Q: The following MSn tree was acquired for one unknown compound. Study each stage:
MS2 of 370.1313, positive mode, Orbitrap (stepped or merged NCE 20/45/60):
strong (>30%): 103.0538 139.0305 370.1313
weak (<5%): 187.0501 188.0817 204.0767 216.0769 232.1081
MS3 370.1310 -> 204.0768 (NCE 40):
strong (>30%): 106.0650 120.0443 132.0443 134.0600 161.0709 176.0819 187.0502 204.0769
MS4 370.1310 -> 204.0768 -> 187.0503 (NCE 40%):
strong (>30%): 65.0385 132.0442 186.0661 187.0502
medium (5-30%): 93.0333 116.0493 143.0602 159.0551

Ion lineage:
C20H21ClN3O2+ -(C10H11Cl)-> C10H10N3O2+ -(H3N)-> C10H7N2O2+
Ion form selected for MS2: [M+H]+. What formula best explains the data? C20H20ClN3O2. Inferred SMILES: CCOc1ccccc1-n1ccnc(NCCc2ccc(Cl)cc2)c1=O. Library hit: 3-{[2-(4-chlorophenyl)ethyl]amino}-1-(2-ethoxyphenyl)-1,2-dihydropyrazin-2-one.
